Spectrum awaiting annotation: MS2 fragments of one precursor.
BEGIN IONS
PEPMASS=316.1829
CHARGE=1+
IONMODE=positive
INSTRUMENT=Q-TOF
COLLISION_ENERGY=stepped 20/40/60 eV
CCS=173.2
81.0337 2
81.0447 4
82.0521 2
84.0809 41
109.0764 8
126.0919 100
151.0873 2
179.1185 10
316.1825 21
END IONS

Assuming [M+H]+, what neutral mass results? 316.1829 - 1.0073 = 315.1756 Da.
Elemental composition C18H22FN3O (+3.0 ppm, RDBE 9), picked from 23 formulas within 10 ppm.
How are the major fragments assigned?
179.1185 C10H15N2O+, loss of C8H8FN
126.0919 C7H12NO+, loss of C11H11FN2
109.0764 C6H9N2+, loss of C12H14FNO
84.0809 C5H10N+, loss of C13H13FN2O
Formula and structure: C18H22FN3O; CC(=O)N(CC1CCCN1Cc1ccc(C#N)cc1F)C1CC1
